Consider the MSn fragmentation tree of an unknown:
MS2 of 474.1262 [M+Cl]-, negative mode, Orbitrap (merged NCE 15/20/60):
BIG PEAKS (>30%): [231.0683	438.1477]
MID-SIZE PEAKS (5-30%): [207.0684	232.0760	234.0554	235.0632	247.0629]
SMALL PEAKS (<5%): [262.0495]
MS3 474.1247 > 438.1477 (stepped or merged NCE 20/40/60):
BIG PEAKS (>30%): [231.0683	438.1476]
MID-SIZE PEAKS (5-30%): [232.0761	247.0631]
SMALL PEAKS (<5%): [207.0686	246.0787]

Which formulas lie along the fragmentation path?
C23H25ClN3O4S- -(ClH)-> C23H24N3O4S-
Anyone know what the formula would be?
C23H25N3O4S
Which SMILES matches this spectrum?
O=c1[nH]c2c(c3ccccc13)Cc1cc(S(=O)(=O)NCCCN3CCOCC3)ccc1-2
